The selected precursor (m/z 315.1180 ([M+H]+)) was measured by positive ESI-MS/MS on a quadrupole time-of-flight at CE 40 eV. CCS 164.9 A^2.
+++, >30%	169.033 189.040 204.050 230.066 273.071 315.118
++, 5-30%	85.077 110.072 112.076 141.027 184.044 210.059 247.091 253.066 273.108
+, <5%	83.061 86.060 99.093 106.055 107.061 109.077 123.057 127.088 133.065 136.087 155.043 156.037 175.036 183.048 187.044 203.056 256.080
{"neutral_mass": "314.1103", "candidate_formulas": "C14H17ClF2N4 (-0.8 ppm), C12H13F3N6O (+1.4 ppm), C17H15F5 (+4.2 ppm); 51 CHNOPSFCl formulas within 10 ppm", "formula": "C12H13F3N6O", "rdbe": "8", "groups": "lactam; trifluoromethyl", "smiles": "c1cc2nnc(C(F)(F)F)n2nc1N1CCNC(=O)CC1C"}
